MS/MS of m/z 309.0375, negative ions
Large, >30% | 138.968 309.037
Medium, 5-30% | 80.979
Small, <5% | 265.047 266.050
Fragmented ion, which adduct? [M-H]-. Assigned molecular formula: C13H14N2O3S2. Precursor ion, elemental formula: C13H13N2O3S2-. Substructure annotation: carboxylic acid; amide; tertiary amine; piperazine; thiophene. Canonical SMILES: O=C(O)CN1CCN(C(=O)c2cc3sccc3s2)CC1. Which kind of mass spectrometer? Bruker timsTOF Pro 2. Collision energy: 20/40/60 eV combined. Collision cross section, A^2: 190.5.
